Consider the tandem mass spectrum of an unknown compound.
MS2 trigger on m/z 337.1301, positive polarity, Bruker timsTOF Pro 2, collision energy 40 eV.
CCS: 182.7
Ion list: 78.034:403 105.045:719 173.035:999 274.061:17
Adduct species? [M+H]+
Deduce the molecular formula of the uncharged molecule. C18H16N4O3
Title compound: N-[3-(dimethylcarbamoyl)phenyl]-4-oxo-4H-pyrido[1,2-a]pyrimidine-3-carboxamide
Canonical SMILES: CN(C)C(=O)c1cccc(NC(=O)c2cnc3ccccn3c2=O)c1
